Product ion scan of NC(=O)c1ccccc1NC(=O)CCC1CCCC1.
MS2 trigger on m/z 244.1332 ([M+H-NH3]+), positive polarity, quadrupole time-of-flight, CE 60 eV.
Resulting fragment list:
(65.039,36)
(77.039,61)
(79.054,95)
(81.070,26)
(91.055,30)
(92.050,100)
(120.045,22)
Ion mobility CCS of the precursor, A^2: 159.1
